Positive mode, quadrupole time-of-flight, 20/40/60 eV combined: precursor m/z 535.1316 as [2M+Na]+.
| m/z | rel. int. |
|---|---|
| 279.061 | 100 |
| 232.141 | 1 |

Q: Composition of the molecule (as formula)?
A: C11H8N6O2
Q: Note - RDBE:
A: 11
